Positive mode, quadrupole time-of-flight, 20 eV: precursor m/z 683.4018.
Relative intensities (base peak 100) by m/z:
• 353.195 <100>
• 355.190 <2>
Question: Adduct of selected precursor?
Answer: [2M+Na]+
Question: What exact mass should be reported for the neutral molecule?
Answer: 330.2056
Question: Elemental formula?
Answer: C18H26N4O2
Question: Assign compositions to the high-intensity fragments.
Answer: 353.195 C18H26N4NaO2+
